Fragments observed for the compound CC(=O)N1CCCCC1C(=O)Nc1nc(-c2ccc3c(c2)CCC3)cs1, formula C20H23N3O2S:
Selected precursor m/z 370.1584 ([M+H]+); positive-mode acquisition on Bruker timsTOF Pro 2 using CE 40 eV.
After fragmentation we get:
```
(84.0813, 0.92) = C5H10N+
(126.0919, 1.00) = C7H12NO+
(154.0867, 0.39) = C8H12NO2+
(217.0798, 0.18) = C12H13N2S+
(241.0797, 0.03) = C14H13N2S+
```
Collision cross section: 195.3
